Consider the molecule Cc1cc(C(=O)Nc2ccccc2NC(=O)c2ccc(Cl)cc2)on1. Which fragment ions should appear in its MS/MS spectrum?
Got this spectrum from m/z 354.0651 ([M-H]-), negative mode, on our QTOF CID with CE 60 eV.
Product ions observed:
227.038 (100)
191.061 (37)
132.033 (19)
133.040 (16)
111.000 (13)
157.041 (8)
117.046 (5)
159.020 (4)
